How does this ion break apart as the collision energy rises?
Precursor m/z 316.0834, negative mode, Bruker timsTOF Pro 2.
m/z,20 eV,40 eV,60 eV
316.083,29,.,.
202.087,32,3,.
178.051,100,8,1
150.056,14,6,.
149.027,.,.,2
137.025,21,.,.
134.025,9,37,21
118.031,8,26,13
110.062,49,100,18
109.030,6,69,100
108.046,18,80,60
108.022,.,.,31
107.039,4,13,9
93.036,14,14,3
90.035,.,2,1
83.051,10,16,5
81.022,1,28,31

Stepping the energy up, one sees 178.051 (C9H8NO3-) lose its lead to 109.030 (C6H5O2-).
1. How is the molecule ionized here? [M-H]-
2. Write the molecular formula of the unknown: C16H15NO6
3. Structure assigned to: 5-{[(2,3-dihydro-1,4-benzodioxin-2-yl)formamido]methyl}-2-methylfuran-3-carboxylic acid
4. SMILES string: c1cccc2c1OCC(C(=O)NCc1cc(C(=O)O)c(C)o1)O2
